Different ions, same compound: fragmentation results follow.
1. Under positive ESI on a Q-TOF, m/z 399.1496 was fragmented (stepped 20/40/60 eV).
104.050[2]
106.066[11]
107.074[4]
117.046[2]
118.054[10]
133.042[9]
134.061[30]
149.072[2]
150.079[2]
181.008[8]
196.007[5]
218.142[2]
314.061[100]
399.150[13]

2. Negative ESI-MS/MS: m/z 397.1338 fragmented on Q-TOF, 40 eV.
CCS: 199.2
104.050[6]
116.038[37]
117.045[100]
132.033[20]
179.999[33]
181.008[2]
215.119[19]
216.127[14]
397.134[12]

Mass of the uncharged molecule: 398.1423 from 399.1496 as [M+H]+; 398.1411 from 397.1338 as [M-H]-.
Question: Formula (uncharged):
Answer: C20H22N4O3S
Question: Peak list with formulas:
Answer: from the [M+H]+ precursor, 314.061 C15H12N3O3S+, 181.008 C7H5N2O2S+, 134.061 C8H8NO+, 118.054 C7H6N2+, 106.066 C7H8N+
Question: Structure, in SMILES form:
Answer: Cc1cc(C(=O)NC2CCCC2)ccc1NS(=O)(=O)c1c[nH]c2ncccc12
